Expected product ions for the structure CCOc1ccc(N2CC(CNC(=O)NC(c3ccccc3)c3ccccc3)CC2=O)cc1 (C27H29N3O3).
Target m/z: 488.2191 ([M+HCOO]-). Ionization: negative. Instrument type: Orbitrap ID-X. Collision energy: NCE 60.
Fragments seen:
ABUNDANT [over 30%]: 44.9976 120.0448 204.0894
